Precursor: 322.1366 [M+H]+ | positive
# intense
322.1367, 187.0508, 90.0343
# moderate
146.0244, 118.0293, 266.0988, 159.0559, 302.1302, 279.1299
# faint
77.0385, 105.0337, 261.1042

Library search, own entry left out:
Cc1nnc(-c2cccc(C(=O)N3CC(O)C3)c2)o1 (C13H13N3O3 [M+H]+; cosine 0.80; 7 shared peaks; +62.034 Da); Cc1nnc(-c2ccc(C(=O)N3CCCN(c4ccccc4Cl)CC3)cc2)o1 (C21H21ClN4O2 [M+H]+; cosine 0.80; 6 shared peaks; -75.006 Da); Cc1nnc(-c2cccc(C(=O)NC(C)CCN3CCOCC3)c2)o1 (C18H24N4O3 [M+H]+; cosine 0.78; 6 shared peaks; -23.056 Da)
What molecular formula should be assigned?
C16H17F2N3O2
Assigned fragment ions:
302.1302 C16H17FN3O2+, 187.0508 C10H7N2O2+, 90.0343 C6H4N+
What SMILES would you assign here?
Cc1nnc(-c2ccc(C(=O)N3CCCCC3C(F)F)cc2)o1
Name:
2-(difluoromethyl)-1-[4-(5-methyl-1,3,4-oxadiazol-2-yl)benzoyl]piperidine
Which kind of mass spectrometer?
Bruker timsTOF Pro 2
Collision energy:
20/40/60 eV combined
Collision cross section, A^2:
177.2
